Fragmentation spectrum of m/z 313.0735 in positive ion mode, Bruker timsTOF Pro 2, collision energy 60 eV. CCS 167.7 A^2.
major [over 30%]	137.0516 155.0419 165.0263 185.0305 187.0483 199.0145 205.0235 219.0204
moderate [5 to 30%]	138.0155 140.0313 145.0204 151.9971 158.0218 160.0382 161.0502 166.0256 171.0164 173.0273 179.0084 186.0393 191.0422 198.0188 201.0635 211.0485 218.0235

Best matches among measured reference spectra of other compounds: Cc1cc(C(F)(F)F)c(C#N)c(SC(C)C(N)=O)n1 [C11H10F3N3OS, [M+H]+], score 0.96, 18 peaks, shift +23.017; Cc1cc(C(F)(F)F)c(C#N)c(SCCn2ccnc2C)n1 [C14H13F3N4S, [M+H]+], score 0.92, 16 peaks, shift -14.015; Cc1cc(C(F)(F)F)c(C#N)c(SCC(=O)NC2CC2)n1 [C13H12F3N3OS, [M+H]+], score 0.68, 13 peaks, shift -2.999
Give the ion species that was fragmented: [M+H]+
Molecular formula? C13H11F3N4S
Translate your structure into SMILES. Cc1cc(C(F)(F)F)c(C#N)c(SCCn2ccnc2)n1
